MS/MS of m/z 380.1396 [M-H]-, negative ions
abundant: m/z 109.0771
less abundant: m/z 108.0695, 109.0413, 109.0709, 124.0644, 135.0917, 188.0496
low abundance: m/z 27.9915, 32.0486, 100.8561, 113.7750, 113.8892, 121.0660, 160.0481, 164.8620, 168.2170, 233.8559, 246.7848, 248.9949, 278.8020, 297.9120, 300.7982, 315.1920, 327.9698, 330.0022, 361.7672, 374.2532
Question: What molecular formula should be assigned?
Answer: C16H23N5O4S
Question: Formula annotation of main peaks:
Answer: 188.0496 C6H10N3O2S-; 109.0771 C6H9N2-; 108.0695 C6H8N2-
Question: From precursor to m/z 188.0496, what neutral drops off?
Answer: C10H12N2O2
Question: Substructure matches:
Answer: sulfonamide; imidazole
Question: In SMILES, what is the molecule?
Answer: S(=O)(=O)(NCC1CCC(c2nc(C3CC3)no2)O1)c1c[nH]c(C(C)C)n1
Question: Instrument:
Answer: Bruker timsTOF Pro 2
Question: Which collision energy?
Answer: 60 eV
Question: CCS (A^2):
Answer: 198.9
